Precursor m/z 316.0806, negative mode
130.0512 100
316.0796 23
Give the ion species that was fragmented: [M-H]-
Monoisotopic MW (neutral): 317.0875
Possible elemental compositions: C14H14F3NO4 (+1.2 ppm), C12H11N7O4 (+2.0 ppm), C11H18F3NO4S (-9.4 ppm); 58 CHNOPSFCl formulas within 10 ppm
What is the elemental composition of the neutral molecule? C14H14F3NO4
Fragment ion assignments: 130.0512 C5H8NO3-
Q: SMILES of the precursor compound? O=C(O)C1CN(C(=O)Cc2ccccc2C(F)(F)F)CCO1
Which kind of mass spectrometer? Bruker timsTOF Pro 2
Energy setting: 20 eV
Collision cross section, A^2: 166.7
